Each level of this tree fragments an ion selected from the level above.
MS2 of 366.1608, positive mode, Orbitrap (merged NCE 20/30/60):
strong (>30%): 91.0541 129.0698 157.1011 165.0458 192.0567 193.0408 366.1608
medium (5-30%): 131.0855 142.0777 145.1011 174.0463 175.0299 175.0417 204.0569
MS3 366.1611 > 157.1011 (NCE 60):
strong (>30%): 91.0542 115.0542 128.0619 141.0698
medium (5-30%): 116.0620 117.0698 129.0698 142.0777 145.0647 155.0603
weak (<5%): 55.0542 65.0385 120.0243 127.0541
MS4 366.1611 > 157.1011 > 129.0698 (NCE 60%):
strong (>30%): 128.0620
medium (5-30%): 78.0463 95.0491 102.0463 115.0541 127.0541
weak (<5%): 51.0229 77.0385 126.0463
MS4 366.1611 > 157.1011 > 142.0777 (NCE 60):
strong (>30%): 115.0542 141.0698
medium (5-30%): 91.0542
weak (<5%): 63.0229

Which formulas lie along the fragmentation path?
C21H21FN3O2+ -(C9H8FN3O2)-> C12H13+ -(C2H4)-> C10H9+
C21H21FN3O2+ -(C9H8FN3O2)-> C12H13+ -(CH3)-> C11H10+
{"adduct": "[M+H]+", "formula": "C21H20FN3O2", "smiles": "O=C(NCC1(c2ccccc2)CCOCC1)c1cc(F)cc2nccnc12"}
